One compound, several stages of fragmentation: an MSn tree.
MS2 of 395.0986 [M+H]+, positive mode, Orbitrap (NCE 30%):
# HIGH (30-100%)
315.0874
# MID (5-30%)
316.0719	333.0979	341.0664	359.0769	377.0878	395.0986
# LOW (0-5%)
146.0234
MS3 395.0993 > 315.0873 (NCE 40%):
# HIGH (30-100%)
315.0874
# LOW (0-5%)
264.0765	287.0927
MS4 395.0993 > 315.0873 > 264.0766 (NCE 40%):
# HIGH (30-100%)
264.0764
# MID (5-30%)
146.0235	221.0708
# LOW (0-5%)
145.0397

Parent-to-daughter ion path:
C19H15N4O6+ -(CH4O4)-> C18H11N4O2+ -(C3HN)-> C15H10N3O2+
Which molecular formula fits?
C19H14N4O6
Structure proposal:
c1cccc(C(=O)O)c1Nc1cc(C(=O)O)nc(Nc2ccccc2C(=O)O)n1
